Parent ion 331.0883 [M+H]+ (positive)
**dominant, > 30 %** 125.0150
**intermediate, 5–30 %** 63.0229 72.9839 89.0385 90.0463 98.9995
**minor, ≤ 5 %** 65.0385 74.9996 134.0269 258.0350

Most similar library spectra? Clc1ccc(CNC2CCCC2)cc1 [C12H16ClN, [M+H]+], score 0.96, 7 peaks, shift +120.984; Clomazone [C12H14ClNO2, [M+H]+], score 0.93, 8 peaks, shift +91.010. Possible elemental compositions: C21H15O2P (+0.2 ppm), C14H19ClN2O3S (+1.6 ppm), C11H17ClF6O2 (-3.3 ppm), C13H24Cl2O3S (-3.9 ppm); 45 CHNOPSFCl formulas within 5 ppm. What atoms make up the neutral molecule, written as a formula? C14H19ClN2O3S. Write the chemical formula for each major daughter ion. 125.0150 C7H6Cl+, 90.0463 C7H6+, 89.0385 C7H5+, 63.0229 C5H3+. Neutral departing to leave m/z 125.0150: C7H14N2O3S. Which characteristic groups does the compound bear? amide, sulfonamide, benzene ring, aryl chloride. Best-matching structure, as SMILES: CN(Cc1ccc(Cl)cc1)C(=O)CC1(C)CCS(=O)(=O)N1. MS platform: Orbitrap ID-X, MSn scans merged into one pseudo-MS2. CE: merged NCE 20/30/40/60.
